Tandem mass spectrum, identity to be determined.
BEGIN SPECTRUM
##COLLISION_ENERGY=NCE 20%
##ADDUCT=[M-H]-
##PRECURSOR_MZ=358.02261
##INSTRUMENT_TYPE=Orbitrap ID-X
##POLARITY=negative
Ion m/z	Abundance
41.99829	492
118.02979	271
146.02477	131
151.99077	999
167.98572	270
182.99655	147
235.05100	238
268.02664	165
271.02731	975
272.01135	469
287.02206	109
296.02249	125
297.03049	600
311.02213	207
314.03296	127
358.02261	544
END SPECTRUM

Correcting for [M-H]-, the parent compound comes out at 358.02261 + 1.0073 = 359.0299 Da.
Accurate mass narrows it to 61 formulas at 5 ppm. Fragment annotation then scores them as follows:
C11H11Cl2N7O3 -0.4 ppm, 97%
C14H6FN5O6 -0.9 ppm, 96%
C13H12F2N3O3PS -1.7 ppm, 97%
C15H10N3O6P -2.3 ppm, 97%
C16H10ClN3O5 -2.8 ppm, 97%
Fragment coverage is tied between C16H10ClN3O5 and C11H11Cl2N7O3; the assignment is C16H10ClN3O5 (-2.8 ppm, RDBE 13).
Can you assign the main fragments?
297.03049 C15H8ClN3O2-, loss of CHO3
272.01135 C14H7ClNO3-, loss of C2H2N2O2
271.02731 C14H8ClN2O2-, loss of C2HNO3
118.02979 C7H4NO-, loss of C9H5ClN2O4
41.99829 CNO-, loss of C15H9ClN2O4; cyanate
What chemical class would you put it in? Amino acids, peptides, and analogues
Final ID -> O=C1NC(=O)C(c2ccccc2[N+](=O)[O-])=C1Nc1ccc(O)c(Cl)c1 | C16H10ClN3O5
